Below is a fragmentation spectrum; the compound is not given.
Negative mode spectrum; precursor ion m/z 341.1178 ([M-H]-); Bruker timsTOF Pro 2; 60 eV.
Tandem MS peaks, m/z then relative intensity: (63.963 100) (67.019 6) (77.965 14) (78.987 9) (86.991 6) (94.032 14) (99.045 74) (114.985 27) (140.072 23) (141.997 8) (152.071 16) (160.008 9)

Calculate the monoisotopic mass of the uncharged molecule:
342.1249
Top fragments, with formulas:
160.008 C5H6NO3S-; 152.071 C8H10NO2-; 140.072 C7H10NO2-; 114.985 C4H3O2S-; 99.045 C5H7O2-; 94.032 C2H8NOS-; 77.965 NO2S-; 63.963 O2S-
Which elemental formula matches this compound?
C15H22N2O5S
How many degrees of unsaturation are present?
6
Which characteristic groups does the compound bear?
amide, sulfonamide, morpholine, furan
Tentative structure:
CC1CC1C(=O)N1CCOC(CS(=O)(=O)NCc2ccco2)C1
